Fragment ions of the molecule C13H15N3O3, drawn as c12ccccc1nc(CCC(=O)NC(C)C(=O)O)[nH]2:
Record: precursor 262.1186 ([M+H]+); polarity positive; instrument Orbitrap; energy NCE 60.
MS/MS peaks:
strong (>30%): 131.060 [C8H7N2+] 145.076 [C9H9N2+]
medium (5-30%): 173.071 [C10H9N2O+] 92.049
weak (<5%): 104.049
